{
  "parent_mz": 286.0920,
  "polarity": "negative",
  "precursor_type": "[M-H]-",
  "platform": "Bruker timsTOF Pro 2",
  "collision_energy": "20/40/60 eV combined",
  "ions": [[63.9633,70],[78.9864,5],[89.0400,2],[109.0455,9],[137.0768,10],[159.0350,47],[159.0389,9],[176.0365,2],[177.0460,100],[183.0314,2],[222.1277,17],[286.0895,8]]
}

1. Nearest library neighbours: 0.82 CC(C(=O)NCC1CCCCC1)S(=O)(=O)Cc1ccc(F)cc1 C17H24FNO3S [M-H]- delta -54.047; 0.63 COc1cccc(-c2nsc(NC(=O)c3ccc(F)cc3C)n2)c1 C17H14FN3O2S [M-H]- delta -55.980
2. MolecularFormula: C13H18FNO3S
3. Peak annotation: 177.0460 C6H11NO3S-, 159.0350 C6H9NO2S-, 63.9633 O2S-
4. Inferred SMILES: CCCNC(=O)C(C)S(=O)(=O)Cc1cccc(F)c1
5. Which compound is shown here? 2-[(3-fluorophenyl)methanesulfonyl]-N-propylpropanamide
